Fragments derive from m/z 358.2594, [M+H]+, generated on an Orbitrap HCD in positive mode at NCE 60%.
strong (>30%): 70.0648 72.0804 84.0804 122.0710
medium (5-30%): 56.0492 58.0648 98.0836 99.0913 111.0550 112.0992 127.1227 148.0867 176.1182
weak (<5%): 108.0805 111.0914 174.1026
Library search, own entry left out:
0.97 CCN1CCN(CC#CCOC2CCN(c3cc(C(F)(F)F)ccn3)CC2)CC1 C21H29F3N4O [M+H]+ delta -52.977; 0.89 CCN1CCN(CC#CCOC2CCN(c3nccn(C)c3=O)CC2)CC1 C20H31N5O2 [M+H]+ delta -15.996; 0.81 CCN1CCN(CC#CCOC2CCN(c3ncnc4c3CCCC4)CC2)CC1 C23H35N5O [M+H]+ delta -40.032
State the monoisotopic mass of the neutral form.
357.2529
What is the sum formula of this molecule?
C20H31N5O
Which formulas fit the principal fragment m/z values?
122.0710 C6H8N3+; 84.0804 C5H10N+; 72.0804 C4H10N+
Which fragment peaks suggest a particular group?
84.0804 = tetrahydropyridinium (piperidine type)
Identify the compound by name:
2-(4-{[4-(4-ethylpiperazin-1-yl)but-2-yn-1-yl]oxy}piperidin-1-yl)-6-methylpyrazine
Structure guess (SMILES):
C(C#CCN1CCN(CC)CC1)OC1CCN(c2cncc(C)n2)CC1
